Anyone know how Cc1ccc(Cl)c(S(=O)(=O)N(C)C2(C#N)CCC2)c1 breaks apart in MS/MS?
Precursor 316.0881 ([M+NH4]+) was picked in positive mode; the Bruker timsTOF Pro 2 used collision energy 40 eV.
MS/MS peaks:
125.016 [999] / 84.081 [302] / 153.022 [272] / 188.976 [204] / 89.039 [73] / 172.983 [66] / 272.051 [61]
Ion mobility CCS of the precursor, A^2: 171.8
